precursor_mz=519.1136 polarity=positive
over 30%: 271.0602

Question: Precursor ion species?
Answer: [M+H]+
Question: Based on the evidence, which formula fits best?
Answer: C24H22O13
Question: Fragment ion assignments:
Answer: 271.0602 C15H11O5+
Question: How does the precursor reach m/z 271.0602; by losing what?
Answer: C9H12O8
Question: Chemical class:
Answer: Isoflavonoid O-glycosides
Question: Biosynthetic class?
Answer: Shikimates and Phenylpropanoids / Isoflavonoids / Isoflavones
Question: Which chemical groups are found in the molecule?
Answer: carboxylic acid, ester, phenol, alcohol, glycoside, benzene ring
Question: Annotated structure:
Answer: O=C(O)CC(=O)OCC1OC(Oc2cc(O)c3c(=O)c(-c4ccc(O)cc4)coc3c2)C(O)C(O)C1O
Question: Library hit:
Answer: Malonylgenistin
Question: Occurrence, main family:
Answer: Fabaceae
Question: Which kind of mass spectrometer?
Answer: Orbitrap ID-X
Question: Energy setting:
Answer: 30% (normalized)
